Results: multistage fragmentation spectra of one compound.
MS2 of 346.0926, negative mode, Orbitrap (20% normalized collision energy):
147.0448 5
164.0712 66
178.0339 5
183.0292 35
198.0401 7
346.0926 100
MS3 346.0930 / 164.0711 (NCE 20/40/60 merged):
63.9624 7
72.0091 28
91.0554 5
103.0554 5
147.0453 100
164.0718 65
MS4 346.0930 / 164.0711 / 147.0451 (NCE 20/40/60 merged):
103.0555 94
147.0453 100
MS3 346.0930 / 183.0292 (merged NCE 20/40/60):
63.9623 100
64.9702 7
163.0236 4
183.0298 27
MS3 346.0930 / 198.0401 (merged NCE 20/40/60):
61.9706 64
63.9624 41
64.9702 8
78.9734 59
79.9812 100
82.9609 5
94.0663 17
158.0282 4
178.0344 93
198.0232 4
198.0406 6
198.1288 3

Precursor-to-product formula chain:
C15H18F2NO4S-, minus C6H8F2O2S gives C9H10NO2-, minus H3N gives C9H7O2-
C15H18F2NO4S-, minus C9H9NO2 gives C6H9F2O2S-
C15H18F2NO4S-, minus C9H8O2 gives C6H10F2NO2S-
Adduct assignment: [M-H]-. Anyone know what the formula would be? C15H19F2NO4S. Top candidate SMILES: O=C(O)C(Cc1ccccc1)NS(=O)(=O)CC1CCCC1(F)F.
